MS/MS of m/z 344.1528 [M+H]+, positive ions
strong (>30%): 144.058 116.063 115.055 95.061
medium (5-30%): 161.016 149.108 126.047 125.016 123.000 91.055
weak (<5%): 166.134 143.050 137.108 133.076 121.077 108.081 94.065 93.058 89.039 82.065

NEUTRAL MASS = 343.1451
CANDIDATE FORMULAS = C19H22ClN3O (+1.1 ppm), C9H23ClFN9S (-4.2 ppm), C14H22ClF4N3 (+4.9 ppm), C14H28ClFNO3P (-7.0 ppm), C12H16F3N9 (-7.4 ppm); 48 CHNOPSFCl formulas within 10 ppm
FORMULA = C19H22ClN3O
FRAGMENTS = 116.063 C9H8+; 115.055 C9H7+; 95.061 C5H7N2+
SMILES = Cn1cc(CC2CCN(C(=O)C3CC3c3cccc(Cl)c3)C2)cn1
INSTRUMENT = Bruker timsTOF Pro 2
COLLISION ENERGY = 60 eV
CCS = 178.9
